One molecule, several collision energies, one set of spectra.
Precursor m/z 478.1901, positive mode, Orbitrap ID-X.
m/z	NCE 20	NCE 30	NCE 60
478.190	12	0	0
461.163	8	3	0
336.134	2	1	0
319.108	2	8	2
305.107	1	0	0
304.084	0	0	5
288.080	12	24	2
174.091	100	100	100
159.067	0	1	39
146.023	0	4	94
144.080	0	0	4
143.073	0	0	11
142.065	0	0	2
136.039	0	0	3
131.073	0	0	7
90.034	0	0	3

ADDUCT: [M+H]+
FORMULA: C25H27N5O3S
SMILES: c1(C(=O)NCCc2c[nH]c3ccc(OC)cc23)cccc(NC(=O)c2nnc(CC(C)C)s2)c1
NAME: N-(3-{[2-(5-METHOXY-1H-INDOL-3-YL)ETHYL]CARBAMOYL}PHENYL)-5-(2-METHYLPROPYL)-1,3,4-THIADIAZOLE-2-CARBOXAMIDE
